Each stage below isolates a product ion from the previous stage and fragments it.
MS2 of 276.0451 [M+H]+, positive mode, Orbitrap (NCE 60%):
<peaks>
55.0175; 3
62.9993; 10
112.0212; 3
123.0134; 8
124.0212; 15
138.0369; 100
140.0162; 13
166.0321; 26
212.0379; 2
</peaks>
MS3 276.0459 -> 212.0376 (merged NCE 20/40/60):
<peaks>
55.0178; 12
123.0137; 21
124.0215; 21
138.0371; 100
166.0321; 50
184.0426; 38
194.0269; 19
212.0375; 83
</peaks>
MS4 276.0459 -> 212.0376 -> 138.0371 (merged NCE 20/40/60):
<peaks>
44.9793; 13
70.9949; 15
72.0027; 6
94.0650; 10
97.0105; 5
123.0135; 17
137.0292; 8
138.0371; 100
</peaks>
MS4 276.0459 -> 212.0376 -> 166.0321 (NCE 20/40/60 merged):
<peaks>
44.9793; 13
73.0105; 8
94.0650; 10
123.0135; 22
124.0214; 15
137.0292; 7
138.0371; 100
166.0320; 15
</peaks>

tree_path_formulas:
C11H15ClNO3S+ -(C2H5Cl)-> C9H10NO3S+ -(C2H2O3)-> C7H8NS+
C11H15ClNO3S+ -(C2H5Cl)-> C9H10NO3S+ -(CH2O2)-> C8H8NOS+
1. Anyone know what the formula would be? C11H14ClNO3S
2. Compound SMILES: CCOC(=O)C(=C(O)C(C)Cl)c1nc(C)cs1
